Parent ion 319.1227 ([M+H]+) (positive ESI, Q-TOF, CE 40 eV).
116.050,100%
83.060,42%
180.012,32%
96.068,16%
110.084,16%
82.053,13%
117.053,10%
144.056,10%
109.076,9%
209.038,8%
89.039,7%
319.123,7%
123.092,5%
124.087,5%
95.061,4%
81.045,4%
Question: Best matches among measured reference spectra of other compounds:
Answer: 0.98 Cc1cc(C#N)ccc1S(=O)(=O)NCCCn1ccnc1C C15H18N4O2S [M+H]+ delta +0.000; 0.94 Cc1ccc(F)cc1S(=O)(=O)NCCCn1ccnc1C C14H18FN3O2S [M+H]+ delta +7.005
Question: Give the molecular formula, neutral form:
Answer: C15H18N4O2S
Question: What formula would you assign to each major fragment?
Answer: 180.012 C8H6NO2S+; 116.050 C8H6N+; 110.084 C6H10N2+; 96.068 C5H8N2+; 83.060 C4H7N2+
Question: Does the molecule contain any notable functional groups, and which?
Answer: nitrile, sulfonamide, benzene ring, imidazole
Question: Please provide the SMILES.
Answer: c1(S(=O)(=O)NCCCn2ccnc2C)cc(C#N)ccc1C
